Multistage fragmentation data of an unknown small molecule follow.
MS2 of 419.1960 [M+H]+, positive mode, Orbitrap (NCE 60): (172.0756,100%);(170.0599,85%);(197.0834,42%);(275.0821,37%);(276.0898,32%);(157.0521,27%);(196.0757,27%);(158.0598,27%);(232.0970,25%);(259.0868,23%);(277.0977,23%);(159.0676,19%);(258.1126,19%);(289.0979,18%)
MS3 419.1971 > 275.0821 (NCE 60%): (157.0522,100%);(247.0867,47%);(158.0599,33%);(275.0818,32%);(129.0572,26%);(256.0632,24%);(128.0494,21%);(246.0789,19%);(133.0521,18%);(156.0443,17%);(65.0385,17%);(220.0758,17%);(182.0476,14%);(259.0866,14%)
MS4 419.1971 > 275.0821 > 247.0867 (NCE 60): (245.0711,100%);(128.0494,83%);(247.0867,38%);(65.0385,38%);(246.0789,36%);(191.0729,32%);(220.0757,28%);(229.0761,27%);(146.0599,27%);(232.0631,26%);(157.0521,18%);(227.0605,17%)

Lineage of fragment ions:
C25H27N2O4+ -(C8H16O2)-> C17H11N2O2+ -(CO)-> C16H11N2O+
Candidate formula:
C25H26N2O4
Name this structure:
CY2
Connectivity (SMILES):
CCN1C(=CC=Cc2oc3ccccc3[n+]2CCCCCC(=O)[O-])Oc2ccccc21
